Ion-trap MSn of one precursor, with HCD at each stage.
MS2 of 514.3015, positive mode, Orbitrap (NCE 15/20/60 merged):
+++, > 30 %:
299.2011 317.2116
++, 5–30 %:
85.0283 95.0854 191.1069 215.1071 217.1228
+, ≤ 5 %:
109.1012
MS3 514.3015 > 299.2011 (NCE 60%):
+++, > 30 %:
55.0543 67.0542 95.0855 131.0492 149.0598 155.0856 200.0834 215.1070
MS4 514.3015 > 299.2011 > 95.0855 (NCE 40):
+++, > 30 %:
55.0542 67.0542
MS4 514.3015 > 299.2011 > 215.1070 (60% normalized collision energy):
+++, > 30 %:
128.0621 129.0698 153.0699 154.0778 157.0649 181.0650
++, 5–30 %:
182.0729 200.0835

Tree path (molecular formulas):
C26H44NO9+ -(C6H17NO7)-> C20H27O2+ -(C13H16O2)-> C7H11+
C26H44NO9+ -(C6H17NO7)-> C20H27O2+ -(C6H12)-> C14H15O2+
Adduct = [M+NH4]+
Formula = C26H40O9
Class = Lipids and lipid-like molecules > Prenol lipids > Terpene glycosides
Smiles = CC(C)c1cc2c(c(O)c1OC1OC(CO)C(O)C(O)C1O)CC1(O)CCC(O)C(C)(C)C1CC2
